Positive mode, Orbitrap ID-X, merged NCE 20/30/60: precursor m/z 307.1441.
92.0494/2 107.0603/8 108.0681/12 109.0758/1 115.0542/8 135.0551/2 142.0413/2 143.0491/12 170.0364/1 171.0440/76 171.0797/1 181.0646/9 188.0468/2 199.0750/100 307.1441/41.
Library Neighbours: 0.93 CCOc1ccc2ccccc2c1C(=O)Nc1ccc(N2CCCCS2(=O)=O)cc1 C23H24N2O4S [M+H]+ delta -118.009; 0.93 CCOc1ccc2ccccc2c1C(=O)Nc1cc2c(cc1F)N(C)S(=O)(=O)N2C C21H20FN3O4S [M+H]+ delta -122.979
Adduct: [M+H]+
Formula: C19H18N2O2
Smiles: CCOc1ccc2ccccc2c1C(=O)NCc1cccnc1
Name: 2-ethoxy-N-(3-pyridinylmethyl)-1-naphthamide
